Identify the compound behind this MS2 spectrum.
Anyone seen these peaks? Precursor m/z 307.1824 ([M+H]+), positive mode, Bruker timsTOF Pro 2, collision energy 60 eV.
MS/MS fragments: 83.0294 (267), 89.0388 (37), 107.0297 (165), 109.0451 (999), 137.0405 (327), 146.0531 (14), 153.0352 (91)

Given [M+H]+, one obtains M = 307.1824 - 1.0073 = 306.1751 Da.
Formula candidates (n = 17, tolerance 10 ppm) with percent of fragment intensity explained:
C10H23FN8S +0.3 ppm, 89%
C17H23FN2O2 +2.5 ppm, 100%
C10H20F2N8O +7.5 ppm, 67%
C12H21F3N6 -9.3 ppm, 67%
Fragment-based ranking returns C17H23FN2O2; error = +2.5 ppm, RDBE = 7.
My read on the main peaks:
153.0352 C8H6FO2+, loss of C9H18N2
137.0405 C8H6FO+, loss of C9H18N2O
109.0451 C7H6F+, loss of C10H18N2O2; fluorobenzyl
107.0297 C7H4F+, loss of C10H20N2O2
89.0388 C7H5+, loss of C10H19FN2O2
Structural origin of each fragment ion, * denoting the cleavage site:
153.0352 *OCc1cc(C(*)=O)ccc1F
109.0451 *Cc1cc(*)ccc1F
107.0297 *Cc1cc(*)ccc1F
Formula C17H23FN2O2 - structure NCC1CCN(C(=O)c2ccc(F)c(COCC3CC3)c2)C1.
